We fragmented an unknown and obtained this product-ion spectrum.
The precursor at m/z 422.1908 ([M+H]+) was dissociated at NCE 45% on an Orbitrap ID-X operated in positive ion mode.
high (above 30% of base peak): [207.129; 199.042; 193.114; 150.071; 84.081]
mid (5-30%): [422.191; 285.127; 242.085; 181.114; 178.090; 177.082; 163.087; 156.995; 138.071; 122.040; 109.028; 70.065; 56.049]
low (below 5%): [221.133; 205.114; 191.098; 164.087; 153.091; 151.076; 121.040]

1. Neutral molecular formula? C21H28FN3O3S
2. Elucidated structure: CCCOc1ccc(S(=O)(=O)NCCN2CCN(c3ccc(F)cc3)CC2)cc1
